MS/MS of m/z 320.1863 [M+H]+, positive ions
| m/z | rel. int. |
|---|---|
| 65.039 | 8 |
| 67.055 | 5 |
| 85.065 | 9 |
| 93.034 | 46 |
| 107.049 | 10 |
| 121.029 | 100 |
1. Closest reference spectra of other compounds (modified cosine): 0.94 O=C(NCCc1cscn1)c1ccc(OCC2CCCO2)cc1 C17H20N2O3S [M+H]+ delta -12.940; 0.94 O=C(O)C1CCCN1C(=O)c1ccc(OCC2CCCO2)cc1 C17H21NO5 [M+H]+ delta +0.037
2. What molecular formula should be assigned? C18H25NO4
3. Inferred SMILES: C1(C)(C)CN(C(=O)c2ccc(OCC3CCCO3)cc2)CCO1
4. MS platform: Bruker timsTOF Pro 2
5. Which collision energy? 60 eV
6. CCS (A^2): 181.8
